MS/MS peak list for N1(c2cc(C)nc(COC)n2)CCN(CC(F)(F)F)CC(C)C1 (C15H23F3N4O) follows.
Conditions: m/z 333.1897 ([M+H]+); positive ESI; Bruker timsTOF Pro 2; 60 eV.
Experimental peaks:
mz,INTENSITY
80.050,44
92.031,39
93.045,54
94.065,23
106.051,30
107.061,100
110.022,50
112.037,63
119.061,29
121.076,21
123.083,19
126.053,43
134.075,31
135.085,32
136.087,17
148.087,92
160.087,18
164.067,23
166.098,34
180.114,30
